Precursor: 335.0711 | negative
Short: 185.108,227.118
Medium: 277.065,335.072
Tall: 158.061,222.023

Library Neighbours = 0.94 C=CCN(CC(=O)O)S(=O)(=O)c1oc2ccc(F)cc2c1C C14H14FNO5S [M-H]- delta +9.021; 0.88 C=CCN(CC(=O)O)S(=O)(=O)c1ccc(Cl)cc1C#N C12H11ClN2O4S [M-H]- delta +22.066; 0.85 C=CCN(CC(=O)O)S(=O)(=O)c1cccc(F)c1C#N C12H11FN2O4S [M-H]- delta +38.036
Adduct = [M-H]-
Candidate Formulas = C15H16N2O5S (+1.1 ppm), C16H9FN6O2 (+3.8 ppm), C11H16N2O10 (-6.3 ppm), C14H17N4O2PS (-7.8 ppm), C10H20ClF2N2O4P (-10.0 ppm); 102 CHNOPSFCl formulas within 10 ppm
Formula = C15H16N2O5S
Fragments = 277.065 C13H13N2O3S-, 222.023 C10H8NO3S-, 158.061 C10H8NO-
Rdbe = 9
Smiles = C=CCN(CC(=O)O)S(=O)(=O)c1nc(C)oc1-c1ccccc1
Instrument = Bruker timsTOF Pro 2
Collision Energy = 20 eV
Ccs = 172.8
